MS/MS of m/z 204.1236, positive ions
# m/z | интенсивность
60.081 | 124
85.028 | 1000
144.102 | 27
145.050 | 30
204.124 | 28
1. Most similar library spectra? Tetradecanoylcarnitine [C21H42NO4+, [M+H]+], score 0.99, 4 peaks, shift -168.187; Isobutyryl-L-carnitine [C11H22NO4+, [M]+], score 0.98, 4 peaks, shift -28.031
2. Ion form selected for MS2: [M]+
3. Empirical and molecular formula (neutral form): C9H18NO4+
4. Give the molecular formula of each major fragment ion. 85.028 C4H5O2+; 60.081 C3H10N+
5. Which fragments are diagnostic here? 85.028 = acylcarnitine marker; 60.081 = protonated trimethylamine
6. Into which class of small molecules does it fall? Lipids and lipid-like molecules > Fatty Acyls > Fatty acid esters
7. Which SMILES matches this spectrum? CC(=O)OC(CC(=O)O)C[N+](C)(C)C
8. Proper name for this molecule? Acetyl-L-carnitine
9. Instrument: Orbitrap ID-X
10. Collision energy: NCE 30
